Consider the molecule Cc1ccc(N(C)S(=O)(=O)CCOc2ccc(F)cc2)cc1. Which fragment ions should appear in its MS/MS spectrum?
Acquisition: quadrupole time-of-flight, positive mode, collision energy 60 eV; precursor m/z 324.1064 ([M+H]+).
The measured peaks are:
- MAJOR, > 30 %: 120.0809 [C8H10N+], 91.0543 [C7H7+]
- MODERATE, 5–30 %: 132.0807, 108.0809 [C7H10N+], 106.0651 [C7H8N+], 77.0387 [C6H5+]
Ion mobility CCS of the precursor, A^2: 169.7
